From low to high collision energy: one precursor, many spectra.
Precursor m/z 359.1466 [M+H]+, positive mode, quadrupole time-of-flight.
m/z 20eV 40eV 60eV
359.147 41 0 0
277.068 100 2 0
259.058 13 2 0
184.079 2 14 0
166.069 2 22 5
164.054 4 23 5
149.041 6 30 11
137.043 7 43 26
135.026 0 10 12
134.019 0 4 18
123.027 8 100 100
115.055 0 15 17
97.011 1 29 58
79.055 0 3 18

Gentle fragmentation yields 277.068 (C10H17N2O3S2+) as the main ion, while stronger fragmentation makes 123.027 (C7H7S+) the main ion.
- What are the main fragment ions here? 277.068 C10H17N2O3S2+, 259.058 C10H15N2O2S2+, 184.079 C9H14NOS+, 166.069 C9H12NS+, 164.054 C9H10NS+, 149.041 C9H9S+, 137.043 C8H9S+, 135.026 C8H7S+
- Which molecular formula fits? C16H26N2O3S2
- Write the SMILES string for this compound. CN(C1CCCCC1)S(=O)(=O)N1CC(CO)C(c2ccsc2)C1
